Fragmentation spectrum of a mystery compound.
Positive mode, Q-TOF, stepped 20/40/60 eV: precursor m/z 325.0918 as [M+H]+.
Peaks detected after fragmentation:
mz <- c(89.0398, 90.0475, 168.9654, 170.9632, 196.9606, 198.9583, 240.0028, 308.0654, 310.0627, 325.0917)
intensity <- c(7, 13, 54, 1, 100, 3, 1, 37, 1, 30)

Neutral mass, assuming [M+H]+: 325.0918 - 1.0073 = 324.0845 Da.
Allowing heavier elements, C15H21BrN2O fits at +2.5 ppm (RDBE 6).
Subformula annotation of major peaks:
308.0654 C15H19BrNO+, loss of ammonia (H3N)
196.9606 C8H6BrO+, loss of C7H16N2
168.9654 C7H6Br+, loss of C8H16N2O
90.0475 C7H6+, loss of C8H16BrN2O
89.0398 C7H5+, loss of C8H17BrN2O
Structure: Cc1c(Br)cccc1C(=O)N1CCCC(C(C)N)C1 (C15H21BrN2O).
